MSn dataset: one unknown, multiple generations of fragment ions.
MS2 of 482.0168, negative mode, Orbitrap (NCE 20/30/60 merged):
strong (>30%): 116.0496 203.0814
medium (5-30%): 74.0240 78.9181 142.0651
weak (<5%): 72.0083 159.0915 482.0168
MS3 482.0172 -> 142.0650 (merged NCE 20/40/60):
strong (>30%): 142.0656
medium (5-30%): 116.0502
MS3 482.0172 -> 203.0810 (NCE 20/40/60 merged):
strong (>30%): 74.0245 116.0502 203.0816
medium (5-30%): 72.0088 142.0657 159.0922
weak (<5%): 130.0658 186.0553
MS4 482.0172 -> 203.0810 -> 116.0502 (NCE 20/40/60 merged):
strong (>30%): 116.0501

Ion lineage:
C22H17BrN3O3S- -(C11H6BrNOS)-> C11H11N2O2- -(C3H5NO2)-> C8H6N-
{"adduct": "[M-H]-", "formula": "C22H18BrN3O3S", "class": "Organic acids and derivatives / Carboxylic acids and derivatives", "smiles": "O=C(Cc1csc(-c2cccc(Br)c2)n1)NC(Cc1c[nH]c2ccccc12)C(=O)O"}
